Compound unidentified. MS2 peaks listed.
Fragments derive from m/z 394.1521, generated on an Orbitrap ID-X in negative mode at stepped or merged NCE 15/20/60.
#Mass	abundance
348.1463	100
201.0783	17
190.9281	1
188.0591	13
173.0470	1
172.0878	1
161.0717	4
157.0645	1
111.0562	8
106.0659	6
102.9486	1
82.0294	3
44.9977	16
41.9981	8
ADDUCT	[M+HCOO]-
NEUTRAL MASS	349.1539
DIAGNOSTIC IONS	41.9981 = cyanate
FORMULA	C19H19N5O2
RDBE	13
GROUPS	amide; benzene ring; pyridine
SMILES	Cc1ccccc1NC(=O)Cn1nc(-c2cccnc2)n(C2CC2)c1=O
